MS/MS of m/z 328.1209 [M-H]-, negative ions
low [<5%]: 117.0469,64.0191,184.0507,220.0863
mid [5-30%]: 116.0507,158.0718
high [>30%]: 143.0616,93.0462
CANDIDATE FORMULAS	C19H15N5O (+1.6 ppm), C16H16FN5O2 (-1.9 ppm), C17H20N3O2P (-3.5 ppm), C10H23N3O7S (+7.6 ppm), C10H18F3N5O4 (-8.8 ppm); 44 CHNOPSFCl formulas within 10 ppm
FORMULA	C19H15N5O
SMILES	C(=O)(Nc1cnc2ccccc2c1)c1cnn(-c2ccccn2)c1C
NAME	5-methyl-1-(pyridin-2-yl)-N-(quinolin-3-yl)-1H-pyrazole-4-carboxamide
INSTRUMENT	Bruker timsTOF Pro 2
COLLISION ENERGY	40 eV
CCS	183.8
